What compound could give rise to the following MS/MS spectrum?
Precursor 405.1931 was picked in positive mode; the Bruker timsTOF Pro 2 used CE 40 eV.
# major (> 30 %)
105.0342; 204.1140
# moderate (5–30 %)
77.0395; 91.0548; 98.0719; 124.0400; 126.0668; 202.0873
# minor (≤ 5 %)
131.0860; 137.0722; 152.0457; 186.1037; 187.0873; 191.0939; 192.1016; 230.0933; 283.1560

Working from [M+H]+: M = 405.1931 - 1.0073 = 404.1858 Da.
10 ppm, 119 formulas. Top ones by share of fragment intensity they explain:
C20H25FN4O4 -0.4 ppm, 100%
C16H24N10OS +0.7 ppm, 100%
C21H29N2O4P -1.7 ppm, 100%
C22H29ClN2O3 -2.1 ppm, 100%
C23H24N4O3 +2.4 ppm, 100%
Fragment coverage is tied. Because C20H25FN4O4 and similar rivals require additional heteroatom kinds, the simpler C23H24N4O3 is chosen (+2.4 ppm; RDBE 14).
Annotated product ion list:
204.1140 C11H14N3O+, loss of C12H11NO2
105.0342 C7H5O+, loss of C16H20N4O2; benzoyl
98.0719 C4H8N3+, loss of C19H17NO3
91.0548 C7H7+, loss of C16H18N4O3; benzyl/tropylium
77.0395 C6H5+, loss of C17H20N4O3; phenyl
Annotation: CC(CNC(=O)c1ccccc1)c1noc(C2CCN(Cc3ccccc3)C2=O)n1, C23H24N4O3
